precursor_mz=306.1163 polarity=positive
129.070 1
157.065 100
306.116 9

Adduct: [M+H]+
Candidate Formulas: C16H19NO3S (+1.5 ppm), C11H20ClN5OS (+4.3 ppm), C9H13F6N5 (+4.9 ppm), C14H18F3NOS (+9.5 ppm), C12H21ClN3O2P (+9.9 ppm); 38 CHNOPSFCl formulas within 10 ppm
Formula: C16H19NO3S
Groups: amide, sulfone, benzene ring, pyrrolidine
Smiles: CS(=O)(=O)C1CCN(C(=O)c2ccc3c(c2)CCC=C3)C1
Instrument: Bruker timsTOF Pro 2
Collision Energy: 20 eV
Ccs: 171.2
